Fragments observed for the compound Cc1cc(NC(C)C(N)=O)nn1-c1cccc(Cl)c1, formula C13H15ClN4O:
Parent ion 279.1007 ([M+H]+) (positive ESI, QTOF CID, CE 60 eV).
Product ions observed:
mz 130.066 intens 100;
mz 111.000 intens 62 = C6H4Cl+;
mz 152.027 intens 33;
mz 164.027 intens 33;
mz 155.062 intens 27;
mz 156.071 intens 19;
mz 151.019 intens 18;
mz 191.038 intens 16 = C10H8ClN2+
Ion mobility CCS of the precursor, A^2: 164.6
